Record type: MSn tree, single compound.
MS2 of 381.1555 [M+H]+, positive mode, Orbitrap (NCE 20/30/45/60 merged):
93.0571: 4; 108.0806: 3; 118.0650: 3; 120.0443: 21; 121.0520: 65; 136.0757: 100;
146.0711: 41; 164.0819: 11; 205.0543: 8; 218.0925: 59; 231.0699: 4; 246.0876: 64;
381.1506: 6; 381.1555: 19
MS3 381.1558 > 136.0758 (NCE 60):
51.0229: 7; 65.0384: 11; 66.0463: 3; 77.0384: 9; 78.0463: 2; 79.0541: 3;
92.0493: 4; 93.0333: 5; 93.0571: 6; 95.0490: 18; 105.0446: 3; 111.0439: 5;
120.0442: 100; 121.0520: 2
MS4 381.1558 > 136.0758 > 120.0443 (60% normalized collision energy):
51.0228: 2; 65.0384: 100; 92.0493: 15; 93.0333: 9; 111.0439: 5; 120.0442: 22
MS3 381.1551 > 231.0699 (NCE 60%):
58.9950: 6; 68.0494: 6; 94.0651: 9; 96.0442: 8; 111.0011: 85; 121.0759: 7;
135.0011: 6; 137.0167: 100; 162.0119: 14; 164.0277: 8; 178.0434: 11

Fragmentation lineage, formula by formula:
C20H21N4O4+ -(C12H11N3O3)-> C8H10NO+ -(CH4)-> C7H6NO+
Formula: C20H20N4O4
Predicted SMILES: COc1ccccc1N1CC(C(=O)N2CCC(=O)Nc3ccncc32)CC1=O
